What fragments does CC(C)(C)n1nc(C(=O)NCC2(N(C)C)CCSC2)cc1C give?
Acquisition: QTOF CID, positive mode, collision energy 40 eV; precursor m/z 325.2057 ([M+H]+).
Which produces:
99.0269 / 100 C5H7S+; 109.0404 / 63 C5H5N2O+; 138.0671 / 18 C6H8N3O+; 165.1030 / 5 C9H13N2O+; 126.0673 / 5 C5H8N3O+; 224.0863 / 5 C10H14N3OS+; 144.0850 / 3 C7H14NS+
CCS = 184.5
